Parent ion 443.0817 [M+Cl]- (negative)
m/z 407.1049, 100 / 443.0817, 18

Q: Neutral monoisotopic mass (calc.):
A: 408.1120
Q: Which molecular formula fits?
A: C19H22Cl2N4O2
Q: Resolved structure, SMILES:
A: C(C(C)C)C(CN(C)C(=O)c1ccncc1Cl)NC(=O)c1ccncc1Cl
Q: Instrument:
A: Orbitrap ID-X
Q: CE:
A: NCE 15%
